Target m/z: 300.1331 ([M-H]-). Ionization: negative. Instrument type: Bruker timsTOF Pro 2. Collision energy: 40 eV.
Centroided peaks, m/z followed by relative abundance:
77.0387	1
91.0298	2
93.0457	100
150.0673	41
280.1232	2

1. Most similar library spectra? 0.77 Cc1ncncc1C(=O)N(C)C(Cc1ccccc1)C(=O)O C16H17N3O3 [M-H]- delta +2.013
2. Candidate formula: C14H18F3N3O
3. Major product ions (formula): 150.0673 C7H8N3O-; 93.0457 C5H5N2-
4. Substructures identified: amide; pyridine; trifluoromethyl
5. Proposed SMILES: CNC(=O)c1cccnc1NC1CCCC(C(F)(F)F)C1
